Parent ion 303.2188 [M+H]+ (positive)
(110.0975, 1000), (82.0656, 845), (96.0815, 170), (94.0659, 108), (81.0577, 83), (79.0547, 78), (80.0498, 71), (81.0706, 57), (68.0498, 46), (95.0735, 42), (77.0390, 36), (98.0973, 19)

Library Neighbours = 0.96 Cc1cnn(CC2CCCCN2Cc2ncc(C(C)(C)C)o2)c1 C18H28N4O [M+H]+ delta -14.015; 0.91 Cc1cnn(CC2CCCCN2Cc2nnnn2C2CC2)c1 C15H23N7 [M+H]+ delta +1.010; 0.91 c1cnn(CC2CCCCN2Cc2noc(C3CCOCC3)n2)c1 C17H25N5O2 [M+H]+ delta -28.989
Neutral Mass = 302.2107
Formula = C17H26N4O
Precursor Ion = C17H27N4O+
Fragments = 110.0975 C7H12N+, 96.0815 C6H10N+, 82.0656 C5H8N+
Smiles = CC(C)(C)c1cnc(CN2CCCCC2Cn2cccn2)o1
Instrument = Bruker timsTOF Pro 2
Collision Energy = 60 eV
Ccs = 175.8
